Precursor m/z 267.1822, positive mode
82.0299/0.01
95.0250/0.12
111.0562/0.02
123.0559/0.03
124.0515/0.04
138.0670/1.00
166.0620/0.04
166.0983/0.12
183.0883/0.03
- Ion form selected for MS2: [M+H]+
- Candidate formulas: C10H23FN4O3 (-1.9 ppm), C13H22N4O2 (+2.4 ppm), C12H27ClN2O2 (-4.4 ppm), C8H23ClN8 (+5.6 ppm), C12H26O6 (+7.5 ppm); 6 CHNOPSFCl formulas within 10 ppm
- what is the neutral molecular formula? C13H22N4O2
- What's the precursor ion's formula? C13H23N4O2+
- Annotated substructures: amide, pyrimidine
- Canonical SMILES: CCOc1cc(N(C)CC(=O)NC(C)(C)C)ncn1
- What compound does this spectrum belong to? N-tert-butyl-2-[(6-ethoxypyrimidin-4-yl)(methyl)amino]acetamide
- Which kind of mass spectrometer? Bruker timsTOF Pro 2
- CE: 40 eV
- Collision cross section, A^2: 168.5
